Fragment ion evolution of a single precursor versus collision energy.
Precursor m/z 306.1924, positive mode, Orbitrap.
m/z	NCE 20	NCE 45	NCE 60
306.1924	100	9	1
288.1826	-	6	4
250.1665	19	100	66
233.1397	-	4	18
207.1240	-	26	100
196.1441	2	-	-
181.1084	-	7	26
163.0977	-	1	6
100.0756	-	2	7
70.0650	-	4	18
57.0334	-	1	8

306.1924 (C15H24N5O2+) dominates at low energy and 207.1240 (C10H15N4O+) at high energy.
Which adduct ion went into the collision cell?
[M+H]+
Annotate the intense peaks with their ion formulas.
250.1665 C12H20N5O+, 233.1397 C12H17N4O+, 207.1240 C10H15N4O+, 181.1084 C8H13N4O+, 70.0650 C4H8N+
Molecular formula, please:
C15H23N5O2
Tentative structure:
C1CN(C(=O)CC)CCN1c1cc(N2CCOCC2)cnn1
